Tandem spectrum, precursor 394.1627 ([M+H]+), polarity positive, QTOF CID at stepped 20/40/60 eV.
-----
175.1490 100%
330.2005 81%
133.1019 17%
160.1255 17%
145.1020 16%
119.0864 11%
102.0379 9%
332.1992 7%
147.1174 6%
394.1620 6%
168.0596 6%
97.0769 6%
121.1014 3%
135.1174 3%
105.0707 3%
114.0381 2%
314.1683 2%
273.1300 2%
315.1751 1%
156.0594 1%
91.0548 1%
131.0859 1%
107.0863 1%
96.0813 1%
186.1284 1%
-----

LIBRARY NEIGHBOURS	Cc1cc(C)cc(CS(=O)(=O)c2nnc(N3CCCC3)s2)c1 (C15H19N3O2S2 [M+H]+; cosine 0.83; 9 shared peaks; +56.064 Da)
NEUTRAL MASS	393.1545
FORMULA	C19H27N3O2S2
FRAGMENTS	175.1490 C13H19+; 160.1255 C12H16+; 147.1174 C11H15+; 145.1020 C11H13+; 119.0864 C9H11+
SMILES	Cc1cc(C(C)(C)C)cc(C)c1CS(=O)(=O)c1nnc(N2CCCC2)s1
